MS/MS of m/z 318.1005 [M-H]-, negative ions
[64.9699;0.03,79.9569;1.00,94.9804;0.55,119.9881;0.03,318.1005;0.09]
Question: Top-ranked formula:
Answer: C13H21NO6S
Question: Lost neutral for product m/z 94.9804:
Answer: C12H17NO3
Question: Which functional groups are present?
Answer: alcohol; methoxy; aniline nitrogen; sulfonic acid; benzene ring
Question: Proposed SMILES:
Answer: CCN(CC(O)CS(=O)(=O)O)c1cc(OC)cc(OC)c1
Question: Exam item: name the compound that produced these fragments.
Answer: DAOS
Question: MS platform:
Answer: Orbitrap ID-X
Question: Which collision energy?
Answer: 45% (normalized)
